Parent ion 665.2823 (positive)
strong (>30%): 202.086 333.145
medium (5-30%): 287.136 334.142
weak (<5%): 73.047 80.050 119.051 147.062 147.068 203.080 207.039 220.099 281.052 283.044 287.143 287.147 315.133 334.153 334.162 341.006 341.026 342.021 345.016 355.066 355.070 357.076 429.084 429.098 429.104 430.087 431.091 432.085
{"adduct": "[2M+H]+", "formula": "C17H20N2O5", "fragments": "333.145 C17H21N2O5+; 202.086 C12H12NO2+; 119.051 C8H7O+", "smiles": "O=C(O)C1COCCN1C(=O)c1cccc(CN2CCCC2=O)c1", "name": "4-{3-[(2-oxopyrrolidin-1-yl)methyl]benzoyl}morpholine-3-carboxylic acid", "instrument": "Bruker timsTOF Pro 2", "collision_energy": "stepped 20/40/60 eV", "ccs": "238.4"}
